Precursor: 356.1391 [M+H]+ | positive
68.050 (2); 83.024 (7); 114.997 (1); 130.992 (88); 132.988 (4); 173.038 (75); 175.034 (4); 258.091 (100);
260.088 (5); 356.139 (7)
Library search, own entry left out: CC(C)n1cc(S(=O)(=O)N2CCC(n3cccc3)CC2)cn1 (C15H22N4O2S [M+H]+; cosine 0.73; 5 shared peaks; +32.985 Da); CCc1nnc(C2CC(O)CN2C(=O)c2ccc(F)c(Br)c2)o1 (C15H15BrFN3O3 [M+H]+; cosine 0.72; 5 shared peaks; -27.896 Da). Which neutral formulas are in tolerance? C14H21N5O4S (+1.1 ppm), C13H26ClN3O4S (-4.0 ppm), C16H19F2N3O4 (-7.1 ppm); 72 CHNOPSFCl formulas within 10 ppm. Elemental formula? C14H21N5O4S. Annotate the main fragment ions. 258.091 C10H16N3O3S+; 130.992 C3H3N2O2S+; 83.024 C3H3N2O+. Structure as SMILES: CCc1noc(C2CC(O)CN2S(=O)(=O)c2cnn(C(C)C)c2)n1. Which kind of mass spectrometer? Bruker timsTOF Pro 2. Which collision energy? 20/40/60 eV combined. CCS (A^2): 180.7.
